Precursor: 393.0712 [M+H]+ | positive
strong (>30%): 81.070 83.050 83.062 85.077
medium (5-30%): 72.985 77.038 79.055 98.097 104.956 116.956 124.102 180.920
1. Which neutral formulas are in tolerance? C15H21ClN2O4S2 (+2.0 ppm), C11H20ClF2N4O3PS (-2.8 ppm), C15H22Cl2N4S2 (-6.0 ppm); 220 CHNOPSFCl formulas within 10 ppm
2. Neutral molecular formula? C15H21ClN2O4S2
3. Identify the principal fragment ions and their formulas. 85.077 C4H9N2+, 83.062 C4H7N2+, 83.050 C5H7O+, 81.070 C6H9+, 79.055 C6H7+
4. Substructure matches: amide; sulfonamide; piperazine; thiophene; aryl chloride
5. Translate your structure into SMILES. O=C(CCC1CCOC1)N1CCN(S(=O)(=O)c2ccc(Cl)s2)CC1
6. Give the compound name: 1-{4-[(5-chlorothiophen-2-yl)sulfonyl]piperazin-1-yl}-3-(oxolan-3-yl)propan-1-one
7. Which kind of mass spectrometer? Bruker timsTOF Pro 2
8. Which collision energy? 60 eV
9. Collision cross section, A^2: 184.2
